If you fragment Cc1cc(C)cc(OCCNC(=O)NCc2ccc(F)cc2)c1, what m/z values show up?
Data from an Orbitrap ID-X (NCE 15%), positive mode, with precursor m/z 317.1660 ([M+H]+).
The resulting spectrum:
MZ = [317.166, 195.093, 166.123, 126.071, 109.045, 87.055, 44.050]
h = [14, 61, 100, 2, 3, 5, 9]
